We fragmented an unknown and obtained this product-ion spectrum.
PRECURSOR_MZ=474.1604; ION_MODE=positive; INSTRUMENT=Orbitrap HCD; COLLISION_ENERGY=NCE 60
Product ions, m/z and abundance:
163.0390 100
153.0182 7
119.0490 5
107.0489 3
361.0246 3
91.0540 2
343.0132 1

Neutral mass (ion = [M+NH4]+): 474.1604 - 18.0338 = 456.1266 Da.
5 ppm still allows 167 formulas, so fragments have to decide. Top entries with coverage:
C14H17FN10O7 0.0 ppm, 97%
C20H24O12 -0.4 ppm, 97%
C16H20F4N4O7 -0.5 ppm, 97%
C23H27Cl2FO4 -1.0 ppm, 97%
Equal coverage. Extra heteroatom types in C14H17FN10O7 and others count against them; C20H24O12 stands (-0.4 ppm, RDBE 9).
Peak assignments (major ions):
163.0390 C9H7O3+, loss of C11H21NO9
153.0182 C7H5O4+, loss of C13H23NO8
119.0490 C8H7O+, loss of C12H21NO11
Known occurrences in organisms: Phlojodicarpus villosus, Angelica pubescens and others
Structure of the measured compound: apiosylskimmin, C20H24O12, O=c1ccc2ccc(OC3OC(COC4OCC(O)(CO)C4O)C(O)C(O)C3O)cc2o1.
